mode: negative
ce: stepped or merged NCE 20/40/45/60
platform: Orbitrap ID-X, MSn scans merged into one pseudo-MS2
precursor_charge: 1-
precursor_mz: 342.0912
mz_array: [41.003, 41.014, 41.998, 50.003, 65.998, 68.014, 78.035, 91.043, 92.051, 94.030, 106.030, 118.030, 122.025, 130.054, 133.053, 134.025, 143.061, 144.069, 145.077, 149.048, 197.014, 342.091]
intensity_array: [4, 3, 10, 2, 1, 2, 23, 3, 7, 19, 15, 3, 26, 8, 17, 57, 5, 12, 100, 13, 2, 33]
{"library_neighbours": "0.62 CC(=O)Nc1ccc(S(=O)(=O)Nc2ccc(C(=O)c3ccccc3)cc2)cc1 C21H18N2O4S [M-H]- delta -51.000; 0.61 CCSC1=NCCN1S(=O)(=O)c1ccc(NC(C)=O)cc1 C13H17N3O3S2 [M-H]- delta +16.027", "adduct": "[M-H]-", "candidate_formulas": "C15H19FNO5P (0.0 ppm), C17H17N3O3S (-1.7 ppm), C12H20F2NO6P (-3.4 ppm), C9H16ClF2N7O3 (+3.9 ppm), C11H23Cl2N5OS (-4.5 ppm); 40 CHNOPSFCl formulas within 5 ppm", "formula": "C17H17N3O3S", "smiles": "CC(=O)Nc1ccc(S(=O)(=O)n2cnc3cc(C)c(C)cc32)cc1"}
